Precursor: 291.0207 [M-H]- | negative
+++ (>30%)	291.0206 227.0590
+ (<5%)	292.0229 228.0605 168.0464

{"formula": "C10H13ClN2O4S", "precursor_ion": "C10H12ClN2O4S-", "smiles": "COC(=O)c1ccc(S(=O)(=O)NCCN)cc1Cl", "name": "methyl 4-[(2-aminoethyl)sulfamoyl]-2-chlorobenzoate", "instrument": "Bruker timsTOF Pro 2", "collision_energy": "20 eV", "ccs": "164.7"}
